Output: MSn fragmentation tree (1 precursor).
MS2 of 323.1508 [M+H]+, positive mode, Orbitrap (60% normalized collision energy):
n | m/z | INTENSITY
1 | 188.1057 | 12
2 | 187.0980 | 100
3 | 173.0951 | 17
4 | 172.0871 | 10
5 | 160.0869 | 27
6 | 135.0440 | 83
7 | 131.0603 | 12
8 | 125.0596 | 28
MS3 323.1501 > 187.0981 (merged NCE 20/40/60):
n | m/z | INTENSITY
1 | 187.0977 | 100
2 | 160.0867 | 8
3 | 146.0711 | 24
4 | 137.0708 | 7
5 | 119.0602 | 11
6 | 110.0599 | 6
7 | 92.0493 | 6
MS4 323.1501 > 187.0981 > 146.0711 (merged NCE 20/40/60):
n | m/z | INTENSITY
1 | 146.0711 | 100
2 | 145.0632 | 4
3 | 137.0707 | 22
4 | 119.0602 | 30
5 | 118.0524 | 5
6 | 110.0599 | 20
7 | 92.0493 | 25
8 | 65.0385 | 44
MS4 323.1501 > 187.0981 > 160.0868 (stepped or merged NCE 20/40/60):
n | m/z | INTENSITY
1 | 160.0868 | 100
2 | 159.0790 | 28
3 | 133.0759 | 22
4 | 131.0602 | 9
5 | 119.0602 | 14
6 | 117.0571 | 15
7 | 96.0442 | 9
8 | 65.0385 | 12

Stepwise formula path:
C18H19N4O2+ -(C8H8O2)-> C10H11N4+ -(C2H3N)-> C8H8N3+
C18H19N4O2+ -(C8H8O2)-> C10H11N4+ -(CHN)-> C9H10N3+
formula	C18H18N4O2
smiles	COc1cccc(C(=O)NCc2ccnc(-c3cnn(C)c3)c2)c1
